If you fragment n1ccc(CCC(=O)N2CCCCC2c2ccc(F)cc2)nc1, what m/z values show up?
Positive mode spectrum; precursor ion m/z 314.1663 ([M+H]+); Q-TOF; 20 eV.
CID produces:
107.061	8	C6H7N2+
135.056	100	C7H7N2O+
180.119	10	C11H15FN+
314.167	10	C18H21FN3O+
Ion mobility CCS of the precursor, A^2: 175.8
